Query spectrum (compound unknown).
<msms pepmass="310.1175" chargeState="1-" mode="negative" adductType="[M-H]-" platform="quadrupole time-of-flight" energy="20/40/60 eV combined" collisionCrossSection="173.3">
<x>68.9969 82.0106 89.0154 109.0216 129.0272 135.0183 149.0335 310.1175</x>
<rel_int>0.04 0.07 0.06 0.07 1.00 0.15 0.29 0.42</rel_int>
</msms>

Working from [M-H]-: M = 310.1175 + 1.0073 = 311.1248 Da.
Of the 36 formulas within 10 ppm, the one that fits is C15H16F3N3O (+0.7 ppm, RDBE 8).
Fragment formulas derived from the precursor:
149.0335 C5H4F3N2-, loss of C10H11NO
135.0183 C4H2F3N2-, loss of C11H13NO
129.0272 C5H3F2N2-, loss of C10H12FNO
68.9969 CF3-, loss of C14H15N3O
For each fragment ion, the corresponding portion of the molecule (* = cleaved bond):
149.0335 *Cn1ccc(C(F)(F)F)n1
135.0183 *n1ccc(C(F)(F)F)n1
68.9969 *C(F)(F)F
Output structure CC(CNC(=O)Cn1ccc(C(F)(F)F)n1)c1ccccc1, formula C15H16F3N3O.
Mirror-image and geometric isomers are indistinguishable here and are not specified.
